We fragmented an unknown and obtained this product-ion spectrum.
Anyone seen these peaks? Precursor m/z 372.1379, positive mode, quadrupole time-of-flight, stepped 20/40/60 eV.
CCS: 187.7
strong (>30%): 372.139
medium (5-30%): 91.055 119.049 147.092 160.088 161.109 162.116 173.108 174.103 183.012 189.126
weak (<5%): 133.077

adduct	[M+H]+
formula	C19H21N3O3S
groups	sulfonamide, benzene ring, pyrrolidine, pyrazole
smiles	Cn1nccc1C1=CC2CCC(C1)N2S(=O)(=O)c1cccc2c1OCC2
name	8-(2,3-dihydro-1-benzofuran-7-sulfonyl)-3-(1-methyl-1H-pyrazol-5-yl)-8-azabicyclo[3.2.1]oct-2-ene
